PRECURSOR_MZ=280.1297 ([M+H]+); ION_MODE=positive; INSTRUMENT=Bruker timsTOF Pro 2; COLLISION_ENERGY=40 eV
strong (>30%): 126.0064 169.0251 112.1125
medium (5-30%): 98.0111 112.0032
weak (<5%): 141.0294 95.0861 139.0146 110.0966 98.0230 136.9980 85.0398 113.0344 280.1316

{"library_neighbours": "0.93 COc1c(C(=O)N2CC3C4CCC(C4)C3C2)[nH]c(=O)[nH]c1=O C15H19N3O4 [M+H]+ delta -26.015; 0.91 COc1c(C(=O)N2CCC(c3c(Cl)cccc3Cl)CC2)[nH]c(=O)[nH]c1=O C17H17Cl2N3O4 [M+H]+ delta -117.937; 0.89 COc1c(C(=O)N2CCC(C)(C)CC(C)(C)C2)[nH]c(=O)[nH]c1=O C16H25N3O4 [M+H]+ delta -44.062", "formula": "C13H17N3O4", "smiles": "COc1c(C(=O)N2CC3CCCC3C2)[nH]c(=O)[nH]c1=O"}
